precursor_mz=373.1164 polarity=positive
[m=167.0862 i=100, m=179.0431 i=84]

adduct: [M+H]+
formula: C20H15F3N2O2
precursor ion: C20H16F3N2O2+
fragments: 179.0431 C6H6F3N2O+
name: N-[2-oxo-5-(trifluoromethyl)-1,2-dihydropyridin-3-yl]-2,2-diphenylacetamide
smiles: c1(C(F)(F)F)c[nH]c(=O)c(NC(=O)C(c2ccccc2)c2ccccc2)c1
instrument: Bruker timsTOF Pro 2
collision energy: 20 eV
ccs: 185.2
